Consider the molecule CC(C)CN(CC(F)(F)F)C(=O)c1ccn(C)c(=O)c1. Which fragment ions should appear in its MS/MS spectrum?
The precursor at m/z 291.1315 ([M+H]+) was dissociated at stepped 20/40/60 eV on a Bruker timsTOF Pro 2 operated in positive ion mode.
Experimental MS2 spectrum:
High: 291.1320 235.0697 109.0526
Mid: 215.0634 149.0716
Low: 187.0686 108.0447 80.0496
Collision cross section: 164.3
